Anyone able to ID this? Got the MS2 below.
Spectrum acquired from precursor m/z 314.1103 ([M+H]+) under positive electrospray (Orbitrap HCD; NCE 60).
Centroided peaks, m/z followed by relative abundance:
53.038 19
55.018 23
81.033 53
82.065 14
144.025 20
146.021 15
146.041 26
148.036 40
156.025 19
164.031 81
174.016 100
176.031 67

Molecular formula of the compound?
C14H14F3N3O2
Structure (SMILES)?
O=C1CC2(CCN(C(=O)c3cncc(C(F)(F)F)c3)C2)CN1
